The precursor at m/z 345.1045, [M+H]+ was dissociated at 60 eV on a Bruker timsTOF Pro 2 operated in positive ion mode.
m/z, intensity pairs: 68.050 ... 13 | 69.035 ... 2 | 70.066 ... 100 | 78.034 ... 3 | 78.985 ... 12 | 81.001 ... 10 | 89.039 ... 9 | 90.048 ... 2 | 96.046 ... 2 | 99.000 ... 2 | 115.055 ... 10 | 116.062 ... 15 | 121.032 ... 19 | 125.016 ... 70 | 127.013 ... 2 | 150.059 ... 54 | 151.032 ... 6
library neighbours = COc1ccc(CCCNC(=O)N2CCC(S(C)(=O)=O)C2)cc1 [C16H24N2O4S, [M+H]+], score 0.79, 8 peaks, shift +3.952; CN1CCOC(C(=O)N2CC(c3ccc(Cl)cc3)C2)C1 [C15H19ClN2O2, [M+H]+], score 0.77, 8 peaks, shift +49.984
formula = C15H21ClN2O3S
precursor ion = C15H22ClN2O3S+
rdbe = 6
groups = sulfone, urea, benzene ring, pyrrolidine, aryl chloride
smiles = CS(=O)(=O)C1CCN(C(=O)NCCCc2ccc(Cl)cc2)C1
